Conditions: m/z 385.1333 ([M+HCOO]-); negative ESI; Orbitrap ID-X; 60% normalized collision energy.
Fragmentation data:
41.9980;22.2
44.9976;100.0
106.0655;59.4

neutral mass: 340.1358
candidate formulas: C7H20ClF3N8O2 (+0.3 ppm), C18H20N4OS (-2.0 ppm), C12H22ClF5N2O (+3.0 ppm), C19H21N2O2P (+3.0 ppm), C11H25N4O4PS (+5.0 ppm); 29 CHNOPSFCl formulas within 5 ppm
formula: C18H20N4OS
precursor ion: C19H21N4O3S-
diagnostic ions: 41.9980 = cyanate
smiles: Cc1ccccc1NC(=O)NCCc1nc(-c2cccs2)cn1C
